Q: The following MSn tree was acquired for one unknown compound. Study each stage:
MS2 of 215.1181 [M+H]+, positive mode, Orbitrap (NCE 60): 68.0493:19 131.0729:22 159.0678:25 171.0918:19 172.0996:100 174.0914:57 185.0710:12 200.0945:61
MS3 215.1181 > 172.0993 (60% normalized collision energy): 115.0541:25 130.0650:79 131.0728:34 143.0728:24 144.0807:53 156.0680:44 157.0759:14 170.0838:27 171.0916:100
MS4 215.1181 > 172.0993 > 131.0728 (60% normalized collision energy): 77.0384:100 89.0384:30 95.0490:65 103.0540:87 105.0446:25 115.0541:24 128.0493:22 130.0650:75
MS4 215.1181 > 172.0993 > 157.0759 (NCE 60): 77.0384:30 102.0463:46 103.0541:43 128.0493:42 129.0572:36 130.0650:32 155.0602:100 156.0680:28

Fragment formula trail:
C13H15N2O+ -(C2H3O)-> C11H12N2+ -(C2H3N)-> C9H9N+
C13H15N2O+ -(C2H3O)-> C11H12N2+ -(CH3)-> C10H9N2+
Question: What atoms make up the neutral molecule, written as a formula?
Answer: C13H14N2O
Question: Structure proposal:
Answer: c12ccc(OC)cc1[nH]c1c2CCN=C1C
Question: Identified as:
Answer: harmaline
Question: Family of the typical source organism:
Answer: Nitrariaceae
